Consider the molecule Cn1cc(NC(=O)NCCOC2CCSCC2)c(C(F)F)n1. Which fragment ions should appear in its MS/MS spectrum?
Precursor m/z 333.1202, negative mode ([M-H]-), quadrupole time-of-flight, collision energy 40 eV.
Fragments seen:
MAJOR (> 30 %): 126.0472 [C5H5FN3-]
MODERATE (5–30 %): 172.0322 [C6H4F2N3O-]	157.0086	146.0538 [C5H6F2N3-]	89.0062 [C3H5OS-]
MINOR (≤ 5 %): 171.0466
Collision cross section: 177.4
